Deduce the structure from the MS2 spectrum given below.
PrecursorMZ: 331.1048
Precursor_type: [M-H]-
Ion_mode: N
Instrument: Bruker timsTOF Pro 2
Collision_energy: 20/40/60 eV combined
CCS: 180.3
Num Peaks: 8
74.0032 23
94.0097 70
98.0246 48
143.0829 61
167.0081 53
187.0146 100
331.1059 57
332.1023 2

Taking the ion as [M-H]-, the neutral mass is 331.1048 + 1.0073 = 332.1121 Da.
Of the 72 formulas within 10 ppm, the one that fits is C13H18F2N4O2S (+0.7 ppm, RDBE 6).
Which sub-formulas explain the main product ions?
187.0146 C7H5F2N2S-, loss of C6H12N2O2
167.0081 C7H4FN2S-, loss of C6H13FN2O2
143.0829 C6H11N2O2-, loss of C7H6F2N2S
98.0246 C4H4NO2-, loss of C9H13F2N3S
It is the C13H18F2N4O2S compound drawn as CN(C)CC(CO)NC(=O)c1cc2c(C(F)F)nn(C)c2s1.
